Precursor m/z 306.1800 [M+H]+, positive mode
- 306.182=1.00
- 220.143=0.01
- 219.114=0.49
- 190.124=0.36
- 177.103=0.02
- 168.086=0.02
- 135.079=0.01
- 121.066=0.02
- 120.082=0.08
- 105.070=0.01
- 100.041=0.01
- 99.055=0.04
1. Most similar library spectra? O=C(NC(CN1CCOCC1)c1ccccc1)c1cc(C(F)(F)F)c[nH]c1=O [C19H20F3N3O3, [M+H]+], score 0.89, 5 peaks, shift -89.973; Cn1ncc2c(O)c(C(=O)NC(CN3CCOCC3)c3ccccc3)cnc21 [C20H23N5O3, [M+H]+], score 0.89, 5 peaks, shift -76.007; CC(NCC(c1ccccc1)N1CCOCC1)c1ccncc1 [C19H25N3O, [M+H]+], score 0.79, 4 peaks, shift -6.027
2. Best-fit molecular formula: C16H23N3O3
3. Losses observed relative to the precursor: C4H9NO (morpholine) to 219.114
4. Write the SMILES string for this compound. CC(=O)NCC(=O)NC(CN1CCOCC1)c1ccccc1
5. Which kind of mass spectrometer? Bruker timsTOF Pro 2
6. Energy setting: 20 eV
7. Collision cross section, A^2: 261.3
